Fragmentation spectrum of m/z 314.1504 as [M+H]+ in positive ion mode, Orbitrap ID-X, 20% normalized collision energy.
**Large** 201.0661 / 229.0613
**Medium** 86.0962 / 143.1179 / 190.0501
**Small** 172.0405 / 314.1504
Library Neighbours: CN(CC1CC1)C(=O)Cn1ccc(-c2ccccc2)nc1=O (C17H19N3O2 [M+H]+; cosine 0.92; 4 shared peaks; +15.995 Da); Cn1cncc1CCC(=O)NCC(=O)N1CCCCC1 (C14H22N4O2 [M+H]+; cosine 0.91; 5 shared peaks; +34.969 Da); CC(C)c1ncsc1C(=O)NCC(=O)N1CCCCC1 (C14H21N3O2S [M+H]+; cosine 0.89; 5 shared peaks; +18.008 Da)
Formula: C17H19N3O3
Precursor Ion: C17H20N3O3+
Fragments: 229.0613 C12H9N2O3+, 201.0661 C11H9N2O2+, 143.1179 C7H15N2O+, 86.0962 C5H12N+
Rdbe: 10
Groups: amide; benzene ring; pyridine; pyrrolidine
Smiles: c1cccc2c(=O)c(C(=O)NCC(=O)N3CCC(C)C3)c[nH]c12
